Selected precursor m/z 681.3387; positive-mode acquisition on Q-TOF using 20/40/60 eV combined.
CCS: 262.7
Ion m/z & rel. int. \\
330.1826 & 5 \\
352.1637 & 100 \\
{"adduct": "[2M+Na]+", "neutral_mass": "329.1739", "formula": "C18H23N3O3", "precursor_ion": "C36H46N6NaO6+", "fragments": "352.1637 C18H23N3NaO3+"}
